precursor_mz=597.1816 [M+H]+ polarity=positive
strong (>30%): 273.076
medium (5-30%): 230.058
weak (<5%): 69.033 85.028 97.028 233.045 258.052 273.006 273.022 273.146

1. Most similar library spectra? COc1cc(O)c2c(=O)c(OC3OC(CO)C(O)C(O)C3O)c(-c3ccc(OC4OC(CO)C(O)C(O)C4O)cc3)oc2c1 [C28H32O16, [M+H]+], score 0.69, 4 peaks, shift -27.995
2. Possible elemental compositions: C27H32O15 (+0.3 ppm), C21H28ClF3N8O7 (+3.6 ppm), C25H37Cl2F2N4O2PS (+3.9 ppm), C22H27Cl2F5N10 (+4.3 ppm); 429 CHNOPSFCl formulas within 5 ppm
3. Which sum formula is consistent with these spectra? C27H32O15
4. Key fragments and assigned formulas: 273.076 C15H13O5+, 258.052 C14H10O5+, 230.058 C13H10O4+
5. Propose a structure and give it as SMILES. COc1cc(OC2OC(COC3OC(CO)C(O)C(O)C3O)C(O)C(O)C2O)c2c(c1)cc(O)c1c(=O)cc(C)oc12
6. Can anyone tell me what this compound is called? Isorubrofusarin-6-O-|A-gentiobioside
7. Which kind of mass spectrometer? Orbitrap ID-X
8. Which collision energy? NCE 60%
